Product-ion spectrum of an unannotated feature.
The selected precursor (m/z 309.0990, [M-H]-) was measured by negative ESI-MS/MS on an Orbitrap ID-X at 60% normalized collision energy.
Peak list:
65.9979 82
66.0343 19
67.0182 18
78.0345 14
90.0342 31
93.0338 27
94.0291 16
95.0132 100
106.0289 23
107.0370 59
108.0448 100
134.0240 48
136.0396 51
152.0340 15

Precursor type [M-H]-; M(neutral) = 309.0990 + 1.0073 = 310.1063 Da.
Mass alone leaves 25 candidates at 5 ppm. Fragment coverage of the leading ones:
C16H14N4O3 -1.0 ppm, 100%
C11H15ClN8O +1.7 ppm, 100%
C10H15N8O2P +2.3 ppm, 100%
Tied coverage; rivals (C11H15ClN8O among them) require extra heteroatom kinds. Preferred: C16H14N4O3, -1.0 ppm, RDBE 12.
Going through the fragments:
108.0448 C6H6NO-, loss of C10H7N3O2
90.0342 C6H4N-, loss of C10H9N3O3
78.0345 C5H4N-, loss of C11H9N3O3
Annotation: O=C(NCc1cnn2ccccc12)Nc1ccc2c(c1)OCO2, C16H14N4O3
